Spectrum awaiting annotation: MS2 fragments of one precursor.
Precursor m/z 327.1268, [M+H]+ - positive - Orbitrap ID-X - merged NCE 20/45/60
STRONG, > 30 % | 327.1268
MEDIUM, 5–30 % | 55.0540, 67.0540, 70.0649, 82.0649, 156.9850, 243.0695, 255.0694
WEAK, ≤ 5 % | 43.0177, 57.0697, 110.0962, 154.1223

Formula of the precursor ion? C16H21ClFN2O2+. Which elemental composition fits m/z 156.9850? C7H3ClFO+. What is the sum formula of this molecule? C16H20ClFN2O2. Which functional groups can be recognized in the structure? amide, tertiary amine, benzene ring, pyrrolidine, aryl fluoride, aryl chloride. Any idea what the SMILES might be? O1CCC(N2CCC(NC(=O)c3ccc(F)cc3Cl)C2)CC1.
